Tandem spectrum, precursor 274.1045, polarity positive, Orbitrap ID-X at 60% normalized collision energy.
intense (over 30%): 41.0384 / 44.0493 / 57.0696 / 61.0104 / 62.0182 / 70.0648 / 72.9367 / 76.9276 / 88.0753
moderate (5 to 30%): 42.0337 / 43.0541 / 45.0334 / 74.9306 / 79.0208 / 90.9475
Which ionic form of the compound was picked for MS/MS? [M+Na]+
Anyone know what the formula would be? C13H17NO4
Do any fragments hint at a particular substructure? 70.0648 = pyrrolinium (proline/pyrrolidine immonium); 57.0696 = butyl cation
Top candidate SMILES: Cc1cc(C)c(C(=O)N2CCC(C)(C(=O)O)C2)o1
